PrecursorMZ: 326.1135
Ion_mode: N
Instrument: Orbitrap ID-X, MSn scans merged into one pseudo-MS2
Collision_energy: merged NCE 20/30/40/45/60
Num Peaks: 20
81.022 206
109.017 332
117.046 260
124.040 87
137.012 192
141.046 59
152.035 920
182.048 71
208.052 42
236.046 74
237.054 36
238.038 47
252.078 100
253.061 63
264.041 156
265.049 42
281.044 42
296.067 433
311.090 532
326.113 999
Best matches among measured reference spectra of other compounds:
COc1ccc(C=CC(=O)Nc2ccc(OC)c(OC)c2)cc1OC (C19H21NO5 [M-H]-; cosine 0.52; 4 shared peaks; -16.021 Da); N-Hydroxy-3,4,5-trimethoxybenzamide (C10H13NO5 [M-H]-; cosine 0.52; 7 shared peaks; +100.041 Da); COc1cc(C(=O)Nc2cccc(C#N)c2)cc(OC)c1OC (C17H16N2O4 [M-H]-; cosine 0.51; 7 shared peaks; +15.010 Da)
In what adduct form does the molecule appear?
[M-H]-
Computed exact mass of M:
327.1219
Candidate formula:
C17H17N3O4
Resolved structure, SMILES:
COc1cc(NC(=O)c2n[nH]c3ccccc23)cc(OC)c1OC
Molecule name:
N-(3,4,5-trimethoxyphenyl)-1H-indazole-3-carboxamide
